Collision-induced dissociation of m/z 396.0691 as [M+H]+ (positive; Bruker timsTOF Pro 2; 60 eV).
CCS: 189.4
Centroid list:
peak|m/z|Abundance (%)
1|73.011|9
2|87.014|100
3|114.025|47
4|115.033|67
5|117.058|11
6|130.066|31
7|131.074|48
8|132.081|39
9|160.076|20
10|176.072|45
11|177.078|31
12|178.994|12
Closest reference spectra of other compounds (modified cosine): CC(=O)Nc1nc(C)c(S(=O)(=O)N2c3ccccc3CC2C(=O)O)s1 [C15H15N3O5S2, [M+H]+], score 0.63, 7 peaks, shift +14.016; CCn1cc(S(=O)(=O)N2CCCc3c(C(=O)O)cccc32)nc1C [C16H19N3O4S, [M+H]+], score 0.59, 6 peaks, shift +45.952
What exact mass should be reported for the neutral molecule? 395.0610
Which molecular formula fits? C16H17N3O5S2
Precursor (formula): C16H18N3O5S2+
Identify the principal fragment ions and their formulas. 178.994 C4H7N2O2S2+, 176.072 C10H10NO2+, 160.076 C10H10NO+, 132.081 C9H10N+, 131.074 C9H9N+, 130.066 C9H8N+, 115.033 C4H7N2S+, 114.025 C4H6N2S+
Please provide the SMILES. CC(=O)Nc1nc(C)c(S(=O)(=O)N2CCCc3cc(C(=O)O)ccc32)s1
Compound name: 1-[(2-acetamido-4-methyl-1,3-thiazol-5-yl)sulfonyl]-1,2,3,4-tetrahydroquinoline-6-carboxylic acid
